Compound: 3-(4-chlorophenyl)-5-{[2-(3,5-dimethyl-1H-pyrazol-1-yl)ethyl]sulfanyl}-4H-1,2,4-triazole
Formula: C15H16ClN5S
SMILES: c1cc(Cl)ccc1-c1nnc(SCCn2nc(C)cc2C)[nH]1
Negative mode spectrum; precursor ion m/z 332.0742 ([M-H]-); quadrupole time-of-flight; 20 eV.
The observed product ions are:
strong (>30%): 209.990 [C8H5ClN3S-] 236.006 [C10H7ClN3S-] 332.075 [C15H15ClN5S-]
medium (5-30%): 95.062 [C5H7N2-]
weak (<5%): 208.983 [C8H4ClN3S-]
CCS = 182.0
